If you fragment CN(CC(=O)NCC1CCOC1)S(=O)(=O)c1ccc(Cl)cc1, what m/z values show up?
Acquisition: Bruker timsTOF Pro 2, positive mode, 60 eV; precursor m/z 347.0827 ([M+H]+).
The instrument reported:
peaks = {74.0155: 0.031, 75.0234: 0.113, 111.0000: 1.000, 139.0062: 0.061, 174.9620: 0.047}
CCS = 180.0
